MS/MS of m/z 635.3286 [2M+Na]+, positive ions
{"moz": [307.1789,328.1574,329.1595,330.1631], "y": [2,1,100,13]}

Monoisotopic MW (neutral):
306.1692
Molecular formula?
C15H22N4O3
Elemental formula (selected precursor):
C30H44N8NaO6+
MS2 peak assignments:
329.1595 C15H22N4NaO3+
Instrument:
Bruker timsTOF Pro 2
Energy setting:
20 eV
Collision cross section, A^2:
246.8
